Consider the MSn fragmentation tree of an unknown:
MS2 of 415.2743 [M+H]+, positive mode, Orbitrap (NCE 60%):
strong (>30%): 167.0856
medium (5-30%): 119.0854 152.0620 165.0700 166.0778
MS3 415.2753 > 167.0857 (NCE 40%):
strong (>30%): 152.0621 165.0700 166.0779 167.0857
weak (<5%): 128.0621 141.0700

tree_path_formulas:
C28H35N2O+ -(C15H24N2O)-> C13H11+
formula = C28H34N2O
smiles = c1ccc(CCCN2CCN(CCOC(c3ccccc3)c3ccccc3)CC2)cc1
